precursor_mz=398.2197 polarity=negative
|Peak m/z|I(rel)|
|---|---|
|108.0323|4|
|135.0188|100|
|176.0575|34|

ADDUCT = [M-H]-
FORMULA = C21H29N5O3
PRECURSOR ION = C21H28N5O3-
GROUPS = amide; pyridine; pyrazole
SMILES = Cc1nn(C)c(C)c1CCCN(C)C(=O)COc1ccc(NC(=O)C2CC2)cn1
NAME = N-[6-({METHYL[3-(1,3,5-TRIMETHYL-1H-PYRAZOL-4-YL)PROPYL]CARBAMOYL}METHOXY)PYRIDIN-3-YL]CYCLOPROPANECARBOXAMIDE
INSTRUMENT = Orbitrap ID-X
COLLISION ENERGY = NCE 60
